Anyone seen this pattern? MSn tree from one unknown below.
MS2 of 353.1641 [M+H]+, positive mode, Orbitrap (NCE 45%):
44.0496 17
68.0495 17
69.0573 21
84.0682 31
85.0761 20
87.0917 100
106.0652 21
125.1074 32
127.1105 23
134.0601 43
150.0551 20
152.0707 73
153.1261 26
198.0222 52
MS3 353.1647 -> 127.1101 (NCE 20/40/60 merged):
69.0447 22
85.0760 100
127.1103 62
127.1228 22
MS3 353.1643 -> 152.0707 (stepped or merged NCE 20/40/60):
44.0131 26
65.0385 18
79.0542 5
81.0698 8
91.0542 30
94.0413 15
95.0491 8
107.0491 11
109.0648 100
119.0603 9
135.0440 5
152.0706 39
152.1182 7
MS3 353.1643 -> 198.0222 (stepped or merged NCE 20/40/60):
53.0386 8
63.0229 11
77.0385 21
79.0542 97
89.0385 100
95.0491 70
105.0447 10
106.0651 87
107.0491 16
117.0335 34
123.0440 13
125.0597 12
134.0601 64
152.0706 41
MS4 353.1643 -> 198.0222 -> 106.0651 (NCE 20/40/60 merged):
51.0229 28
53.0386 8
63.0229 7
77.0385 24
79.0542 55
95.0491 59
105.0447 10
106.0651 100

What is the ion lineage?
C16H25N4O3S+ -(C10H12NO3S)-> C6H13N3+
C16H25N4O3S+ -(C8H17N3)-> C8H8NO3S+ -(CO3S)-> C7H8N+
FORMULA	C16H24N4O3S
SMILES	Cc1ccc(S(=O)(=O)N2CCC(N3CCNCC3)C2)cc1C(N)=O
